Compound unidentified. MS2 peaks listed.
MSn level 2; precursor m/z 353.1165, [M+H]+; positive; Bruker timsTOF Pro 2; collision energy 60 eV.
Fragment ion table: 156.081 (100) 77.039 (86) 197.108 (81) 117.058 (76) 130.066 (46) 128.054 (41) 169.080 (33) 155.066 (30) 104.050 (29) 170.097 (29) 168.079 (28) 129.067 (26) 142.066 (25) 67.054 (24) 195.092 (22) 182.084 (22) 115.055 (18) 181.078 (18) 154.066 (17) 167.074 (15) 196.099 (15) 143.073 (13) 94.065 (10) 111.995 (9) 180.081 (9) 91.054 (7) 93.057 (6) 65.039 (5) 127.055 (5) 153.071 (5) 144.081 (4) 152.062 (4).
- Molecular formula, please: C19H17ClN4O
- SMILES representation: O=C(NCc1nn(-c2ccccc2)c2c1CCC2)c1cc(Cl)ccn1
